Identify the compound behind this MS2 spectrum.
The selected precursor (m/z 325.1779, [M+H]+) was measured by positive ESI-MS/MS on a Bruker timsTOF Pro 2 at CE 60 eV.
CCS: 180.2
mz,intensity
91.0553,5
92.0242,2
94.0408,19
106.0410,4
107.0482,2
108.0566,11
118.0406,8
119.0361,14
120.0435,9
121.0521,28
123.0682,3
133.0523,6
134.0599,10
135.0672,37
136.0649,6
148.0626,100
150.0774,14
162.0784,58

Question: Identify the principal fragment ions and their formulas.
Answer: 162.0784 C7H8N5+, 150.0774 C6H8N5+, 148.0626 C6H6N5+, 121.0521 C5H5N4+, 119.0361 C5H3N4+
Question: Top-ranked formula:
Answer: C17H20N6O
Question: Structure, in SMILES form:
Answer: CC(CNC(=O)CN(C)c1ncnc2nc[nH]c12)c1ccccc1
